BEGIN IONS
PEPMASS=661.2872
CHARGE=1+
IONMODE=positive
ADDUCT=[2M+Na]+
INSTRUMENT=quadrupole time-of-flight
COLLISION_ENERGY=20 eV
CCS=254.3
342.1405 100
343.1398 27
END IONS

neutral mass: 319.1496
formula: C17H19F2N3O
